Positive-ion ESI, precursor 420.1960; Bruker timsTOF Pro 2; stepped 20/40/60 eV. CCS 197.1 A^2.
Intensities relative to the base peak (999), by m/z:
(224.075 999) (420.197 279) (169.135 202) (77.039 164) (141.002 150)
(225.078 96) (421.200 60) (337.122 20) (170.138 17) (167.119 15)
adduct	[M+H]+
neutral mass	419.1879
precursor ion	C21H30N3O4S+
fragments	224.075 C11H14NO2S+; 169.135 C9H17N2O+; 141.002 C6H5O2S+; 77.039 C6H5+
diagnostic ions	77.039 = phenyl
formula	C21H29N3O4S
rdbe	9
groups	amide; lactam; sulfonamide; benzene ring; piperidine
smiles	C(=O)(C1CCCCN1S(=O)(=O)c1ccccc1)N1CCC2(CCN(C)C2=O)CC1
name	8-[1-(benzenesulfonyl)piperidine-2-carbonyl]-2-methyl-2,8-diazaspiro[4.5]decan-1-one
